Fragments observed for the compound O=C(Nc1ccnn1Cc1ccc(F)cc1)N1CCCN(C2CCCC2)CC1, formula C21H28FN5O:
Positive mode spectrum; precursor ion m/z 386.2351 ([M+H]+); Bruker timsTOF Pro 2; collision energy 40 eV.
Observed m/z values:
strong (>30%): 109.046 [C7H6F+] 169.170 [C10H21N2+]
medium (5-30%): 101.108 [C5H13N2+] 167.118 [C9H15N2O+] 218.073 [C11H9FN3O+]
weak (<5%): 99.056 [C4H7N2O+] 126.128 [C8H16N+] 141.140 [C8H17N2+] 167.155 [C10H19N2+]
